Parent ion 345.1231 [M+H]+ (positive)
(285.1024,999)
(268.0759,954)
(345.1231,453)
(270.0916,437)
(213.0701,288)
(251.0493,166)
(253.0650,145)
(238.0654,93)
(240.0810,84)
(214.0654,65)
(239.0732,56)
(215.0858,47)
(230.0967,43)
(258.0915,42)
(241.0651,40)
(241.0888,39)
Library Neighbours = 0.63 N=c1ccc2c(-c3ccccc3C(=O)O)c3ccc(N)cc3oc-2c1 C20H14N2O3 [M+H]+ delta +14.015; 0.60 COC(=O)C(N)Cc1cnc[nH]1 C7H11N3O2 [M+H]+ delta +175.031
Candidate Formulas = C21H16N2O3 (-0.8 ppm), C18H20ClF3O (+1.0 ppm), C15H22Cl2N4O (-3.6 ppm), C12H24O9S (+5.0 ppm); 43 CHNOPSFCl formulas within 5 ppm
Formula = C21H16N2O3
Groups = ester; methoxy; aniline nitrogen; benzene ring
Smiles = COC(=O)c1ccccc1-c1c2ccc(=N)cc-2oc2cc(N)ccc12
Name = Rhodamine 123 free base
Instrument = Orbitrap ID-X, MSn scans merged into one pseudo-MS2
Collision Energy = merged NCE 20/40/60/75
